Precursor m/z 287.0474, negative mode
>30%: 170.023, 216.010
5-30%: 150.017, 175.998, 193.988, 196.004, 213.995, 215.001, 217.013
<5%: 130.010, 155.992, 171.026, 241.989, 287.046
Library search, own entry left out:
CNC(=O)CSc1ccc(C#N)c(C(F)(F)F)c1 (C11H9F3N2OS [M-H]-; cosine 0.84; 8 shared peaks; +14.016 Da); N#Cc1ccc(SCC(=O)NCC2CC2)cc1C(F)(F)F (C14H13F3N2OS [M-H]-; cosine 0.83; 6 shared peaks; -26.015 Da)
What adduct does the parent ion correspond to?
[M-H]-
Neutral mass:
288.0544
Candidate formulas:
C12H11F3N2OS (+0.9 ppm), C8H15Cl2FN4O2 (-3.2 ppm), C9H18ClFN2OS2 (+4.7 ppm); 55 CHNOPSFCl formulas within 10 ppm
Determine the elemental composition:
C12H11F3N2OS
Composition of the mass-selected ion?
C12H10F3N2OS-
Identify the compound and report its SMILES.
N(CC)C(=O)CSc1ccc(C#N)c(C(F)(F)F)c1
Instrument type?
Bruker timsTOF Pro 2
Collision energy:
stepped 20/40/60 eV
CCS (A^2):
158.9
